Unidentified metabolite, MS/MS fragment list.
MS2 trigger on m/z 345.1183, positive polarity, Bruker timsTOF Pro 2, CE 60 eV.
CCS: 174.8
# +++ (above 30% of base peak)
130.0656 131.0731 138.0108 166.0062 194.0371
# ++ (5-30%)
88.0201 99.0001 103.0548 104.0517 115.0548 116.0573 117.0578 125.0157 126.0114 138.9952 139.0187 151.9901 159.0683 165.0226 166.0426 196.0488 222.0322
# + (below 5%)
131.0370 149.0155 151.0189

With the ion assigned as [M+H]+, the free molecule has mass 345.1183 - 1.0073 = 344.1110.
Formula: C16H19ClF2N2O2, +2.1 ppm, RDBE 7 (one of 80 candidates at 10 ppm).
Here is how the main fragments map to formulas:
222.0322 C11H9ClNO2+, loss of C5H11F2N
194.0371 C10H9ClNO+, loss of C6H11F2NO
138.0108 C7H5ClN+, loss of C9H15F2NO2
131.0731 C9H9N+, loss of C7H11ClF2NO2
130.0656 C9H8N+, loss of C7H12ClF2NO2
117.0578 C8H7N+, loss of C8H13ClF2NO2
88.0201 C3H3FNO+, loss of C13H17ClFNO
Substructure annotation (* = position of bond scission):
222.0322 *C(=O)c1cc(N2CCCC2=O)ccc1Cl
194.0371 *c1cc(N2CCCC2=O)ccc1Cl
All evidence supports C16H19ClF2N2O2 with the connectivity CCCN(CC(F)F)C(=O)c1cc(N2CCCC2=O)ccc1Cl.
